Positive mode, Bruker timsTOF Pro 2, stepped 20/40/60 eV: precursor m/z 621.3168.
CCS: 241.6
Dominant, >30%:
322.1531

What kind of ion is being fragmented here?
[2M+Na]+
What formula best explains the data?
C17H21N3O2
Parent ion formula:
C34H42N6NaO4+
